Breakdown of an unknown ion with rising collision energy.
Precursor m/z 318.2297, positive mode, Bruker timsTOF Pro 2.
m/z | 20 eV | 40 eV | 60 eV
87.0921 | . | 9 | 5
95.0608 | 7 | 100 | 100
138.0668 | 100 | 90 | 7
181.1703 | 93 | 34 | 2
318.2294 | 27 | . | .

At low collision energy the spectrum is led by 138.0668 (C6H8N3O+); at high energy, 95.0608 (C5H7N2+) takes over.
Question: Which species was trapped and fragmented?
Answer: [M+H]+
Question: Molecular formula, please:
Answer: C17H27N5O
Question: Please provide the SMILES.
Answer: Cn1ccnc1CNC(=O)N1CCN(C2CC3CCC2C3)CC1
